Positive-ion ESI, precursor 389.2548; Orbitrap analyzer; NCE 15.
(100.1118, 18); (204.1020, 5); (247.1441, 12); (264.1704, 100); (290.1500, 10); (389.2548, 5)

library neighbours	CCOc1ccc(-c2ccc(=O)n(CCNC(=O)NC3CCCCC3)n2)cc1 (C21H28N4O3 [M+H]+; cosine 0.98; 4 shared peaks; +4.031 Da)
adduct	[M+H]+
formula	C21H32N4O3
rdbe	8
smiles	CC(C)(C)C(=O)Nc1ccc(C(=O)NCCNC(=O)NC2CCCCC2)cc1
